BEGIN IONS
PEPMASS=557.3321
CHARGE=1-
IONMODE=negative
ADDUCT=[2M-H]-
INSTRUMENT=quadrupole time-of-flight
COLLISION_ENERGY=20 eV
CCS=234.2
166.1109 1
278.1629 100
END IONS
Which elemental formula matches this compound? C13H21N5O2
How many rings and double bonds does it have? 6
Putative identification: 2-(1-hydroxycyclobutyl)-1-{2-[(2H-1,2,3,4-tetrazol-5-yl)methyl]piperidin-1-yl}ethan-1-one
SMILES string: O=C(CC1(O)CCC1)N1CCCCC1Cc1nn[nH]n1
